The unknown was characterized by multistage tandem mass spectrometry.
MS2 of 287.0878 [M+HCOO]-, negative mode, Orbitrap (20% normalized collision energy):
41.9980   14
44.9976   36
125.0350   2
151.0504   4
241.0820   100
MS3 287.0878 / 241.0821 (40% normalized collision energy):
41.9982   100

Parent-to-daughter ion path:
C11H15N2O7-, minus CH2O2 gives C10H13N2O5-
Question: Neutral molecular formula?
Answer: C10H14N2O5
Question: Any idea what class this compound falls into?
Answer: Pyrimidine 2-deoxyribonucleosides
Question: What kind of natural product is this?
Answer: Carbohydrates > Nucleosides > Pyrimidine nucleos(t)ides
Question: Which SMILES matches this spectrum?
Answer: Cc1cn(C2CC(O)C(CO)O2)c(=O)[nH]c1=O
Question: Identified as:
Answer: Telbivudine
